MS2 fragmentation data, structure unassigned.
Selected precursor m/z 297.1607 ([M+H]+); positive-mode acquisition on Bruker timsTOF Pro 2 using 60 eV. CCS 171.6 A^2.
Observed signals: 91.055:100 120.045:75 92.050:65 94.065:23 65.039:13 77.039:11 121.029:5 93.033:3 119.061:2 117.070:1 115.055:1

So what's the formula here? C18H20N2O2. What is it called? 4-acetamido-N-(3-phenylpropyl)benzamide. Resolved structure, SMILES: CC(=O)Nc1ccc(C(=O)NCCCc2ccccc2)cc1.
